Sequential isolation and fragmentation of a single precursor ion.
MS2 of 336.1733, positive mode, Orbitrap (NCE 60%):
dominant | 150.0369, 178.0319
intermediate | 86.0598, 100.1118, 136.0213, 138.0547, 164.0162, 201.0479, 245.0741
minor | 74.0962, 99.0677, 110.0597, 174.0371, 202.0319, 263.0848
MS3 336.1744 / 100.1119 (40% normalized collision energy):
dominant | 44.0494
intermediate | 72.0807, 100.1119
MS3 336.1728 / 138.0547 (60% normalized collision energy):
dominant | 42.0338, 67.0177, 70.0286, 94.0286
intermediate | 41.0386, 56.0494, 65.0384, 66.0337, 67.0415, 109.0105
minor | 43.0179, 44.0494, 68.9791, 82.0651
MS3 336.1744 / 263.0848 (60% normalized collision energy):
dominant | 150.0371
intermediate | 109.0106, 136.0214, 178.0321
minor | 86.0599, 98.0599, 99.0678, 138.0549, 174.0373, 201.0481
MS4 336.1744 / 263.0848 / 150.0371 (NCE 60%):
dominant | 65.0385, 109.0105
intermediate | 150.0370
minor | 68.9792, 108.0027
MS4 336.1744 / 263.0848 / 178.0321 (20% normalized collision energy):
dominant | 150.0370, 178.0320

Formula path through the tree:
C17H26N3O2S+, minus C11H12N2O2S gives C6H14N+
C17H26N3O2S+, minus C10H18N2S gives C7H8NO2+
C17H26N3O2S+, minus C4H11N gives C13H15N2O2S+, minus C5H7NO2 gives C8H8NS+
C17H26N3O2S+, minus C4H11N gives C13H15N2O2S+, minus C4H7NO gives C9H8NOS+
By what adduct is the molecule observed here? [M+H]+. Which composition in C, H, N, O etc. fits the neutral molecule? C17H25N3O2S. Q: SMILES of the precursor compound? CCN(CC)CCNC(=O)CC1CSc2ccccc2NC1=O.
